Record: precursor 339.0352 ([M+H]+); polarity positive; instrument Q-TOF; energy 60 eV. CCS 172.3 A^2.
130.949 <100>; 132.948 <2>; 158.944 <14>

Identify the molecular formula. C14H15BrN2O3. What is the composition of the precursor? C14H16BrN2O3+. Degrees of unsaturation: 8. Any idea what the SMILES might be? O=C(c1ccoc1)N1CCN(Cc2ccc(Br)o2)CC1.
